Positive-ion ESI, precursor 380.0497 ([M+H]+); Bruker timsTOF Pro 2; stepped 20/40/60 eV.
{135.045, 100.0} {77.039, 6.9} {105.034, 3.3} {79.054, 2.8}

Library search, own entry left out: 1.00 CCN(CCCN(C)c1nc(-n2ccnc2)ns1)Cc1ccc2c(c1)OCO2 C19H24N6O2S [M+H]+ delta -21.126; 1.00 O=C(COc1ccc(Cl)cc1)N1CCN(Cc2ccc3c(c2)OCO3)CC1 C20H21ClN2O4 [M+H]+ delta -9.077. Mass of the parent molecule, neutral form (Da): 379.0419. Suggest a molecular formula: C17H18BrNO4. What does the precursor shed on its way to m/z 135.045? C9H12BrNO2. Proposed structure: OC(CNCc1ccc2c(c1)OCO2)COc1ccc(Br)cc1. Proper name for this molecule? 1-{[(1,3-dioxaindan-5-yl)methyl]amino}-3-(4-bromophenoxy)propan-2-ol.
